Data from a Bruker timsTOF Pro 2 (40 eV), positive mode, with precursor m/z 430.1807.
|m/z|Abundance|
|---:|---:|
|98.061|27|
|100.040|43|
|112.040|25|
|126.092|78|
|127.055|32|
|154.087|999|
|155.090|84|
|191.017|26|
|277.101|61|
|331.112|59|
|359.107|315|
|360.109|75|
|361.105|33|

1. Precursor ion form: [M+H]+
2. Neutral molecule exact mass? 429.1722
3. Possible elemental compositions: C24H29Cl2N3 (-1.0 ppm), C22H27N3O4S (+2.8 ppm), C19H29Cl2N5O2 (+8.4 ppm); 152 CHNOPSFCl formulas within 10 ppm
4. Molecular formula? C22H27N3O4S
5. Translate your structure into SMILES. O=C(CCC(=O)N1CCN(S(=O)(=O)c2ccc3ccccc3c2)CC1)N1CCCC1
